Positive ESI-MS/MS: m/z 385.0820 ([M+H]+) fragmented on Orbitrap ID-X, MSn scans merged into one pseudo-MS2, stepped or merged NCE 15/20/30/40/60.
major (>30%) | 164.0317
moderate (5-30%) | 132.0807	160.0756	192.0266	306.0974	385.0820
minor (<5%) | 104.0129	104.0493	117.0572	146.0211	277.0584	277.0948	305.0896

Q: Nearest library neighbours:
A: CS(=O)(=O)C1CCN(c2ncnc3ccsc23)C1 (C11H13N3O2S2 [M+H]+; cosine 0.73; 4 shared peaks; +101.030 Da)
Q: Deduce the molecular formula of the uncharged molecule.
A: C17H15F3N2O3S
Q: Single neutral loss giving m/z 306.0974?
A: CH3O2S
Q: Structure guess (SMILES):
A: CS(=O)(=O)c1ccc2c(c1)N(C(=O)c1ccc(C(F)(F)F)cn1)CCC2
